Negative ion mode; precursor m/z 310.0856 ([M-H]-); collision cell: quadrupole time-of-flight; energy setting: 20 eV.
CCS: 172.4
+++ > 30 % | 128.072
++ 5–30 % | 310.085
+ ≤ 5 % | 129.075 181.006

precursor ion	C15H17ClNO4-
fragments	128.072 C6H10NO2-
formula	C15H18ClNO4
groups	carboxylic acid, amide, methoxy, benzene ring, piperidine, aryl chloride
smiles	COc1ccc(Cl)cc1CC(=O)N1CCCCC1C(=O)O
